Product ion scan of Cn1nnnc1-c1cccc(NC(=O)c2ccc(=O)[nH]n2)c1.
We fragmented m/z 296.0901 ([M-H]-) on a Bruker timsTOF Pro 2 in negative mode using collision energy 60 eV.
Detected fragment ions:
95.0261 | 100.0% <C4H3N2O->
131.0493 | 72.6%
104.0381 | 64.2%
117.0469 | 52.6%
141.0467 | 23.9%
171.0430 | 12.8%
118.0286 | 10.1%
168.0559 | 7.1%
CCS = 172.5
